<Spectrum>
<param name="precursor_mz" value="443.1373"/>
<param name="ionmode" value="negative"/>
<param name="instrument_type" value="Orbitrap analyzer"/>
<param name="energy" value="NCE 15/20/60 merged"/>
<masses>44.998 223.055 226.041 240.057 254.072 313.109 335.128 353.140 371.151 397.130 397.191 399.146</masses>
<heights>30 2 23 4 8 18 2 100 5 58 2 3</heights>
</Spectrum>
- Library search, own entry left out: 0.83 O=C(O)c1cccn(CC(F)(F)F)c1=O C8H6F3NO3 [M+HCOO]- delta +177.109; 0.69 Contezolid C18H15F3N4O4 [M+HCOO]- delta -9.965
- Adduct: [M+HCOO]-
- Identify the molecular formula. C20H19FN4O4
- Chemical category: Quinoline carboxylic acids
- Structure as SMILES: C1(n2cc(C(=O)O)c(=O)c3cc(F)c(N4CC5NCCOC5C4)c(C#N)c32)CC1
- Common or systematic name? Finafloxacin
